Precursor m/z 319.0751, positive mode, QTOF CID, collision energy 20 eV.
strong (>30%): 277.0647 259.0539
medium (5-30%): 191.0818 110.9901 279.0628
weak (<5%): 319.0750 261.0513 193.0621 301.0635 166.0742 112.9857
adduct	[M+H]+
neutral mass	318.0674
candidate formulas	C10H17F2O7P (-0.5 ppm), C15H14N2O4S (+1.2 ppm), C20H11FO3 (-4.4 ppm); 77 CHNOPSFCl formulas within 10 ppm
formula	C15H14N2O4S
precursor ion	C15H15N2O4S+
fragments	277.0647 C13H13N2O3S+; 259.0539 C13H11N2O2S+; 191.0818 C10H11N2O2+
name	N-(7-acetamido-2,3-dihydro-1,4-benzodioxin-6-yl)thiophene-2-carboxamide
smiles	CC(=O)Nc1cc2c(cc1NC(=O)c1cccs1)OCCO2
